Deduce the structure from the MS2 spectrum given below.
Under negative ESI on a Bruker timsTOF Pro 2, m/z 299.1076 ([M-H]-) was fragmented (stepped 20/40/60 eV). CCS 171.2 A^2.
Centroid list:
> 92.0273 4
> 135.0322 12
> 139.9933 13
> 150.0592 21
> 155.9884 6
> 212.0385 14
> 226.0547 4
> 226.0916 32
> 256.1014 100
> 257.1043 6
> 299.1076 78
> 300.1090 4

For [M-H]- the neutral molecule weighs 299.1076 + 1.0073 = 300.1149.
The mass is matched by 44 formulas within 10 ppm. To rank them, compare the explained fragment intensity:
C13H20N2O4S +1.7 ppm, 96%
C13H18ClFN4O -1.5 ppm, 90%
C12H18FN4O2P -0.9 ppm, 87%
C14H13FN6O +4.6 ppm, 87%
Result: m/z 139.9933 explained (C6H4O2S-, C13H20N2O4S); not explained (C13H18ClFN4O).
Fragments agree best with C13H20N2O4S, which has 5 rings plus double bonds and a +1.7 ppm error.
Working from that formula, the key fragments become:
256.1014 C12H18NO3S-, loss of isocyanic acid (CHNO)
226.0916 C11H16NO2S-, loss of C2H3NO2
226.0547 C10H12NO3S-, loss of C3H7NO
150.0592 C5H12NO2S-, loss of C8H7NO2
139.9933 C6H4O2S-, loss of C7H15N2O2
135.0322 C7H5NO2-, loss of C6H14NO2S
Annotation: CCC(C)(C)NS(=O)(=O)c1ccc(OC)c(C(N)=O)c1, C13H20N2O4S
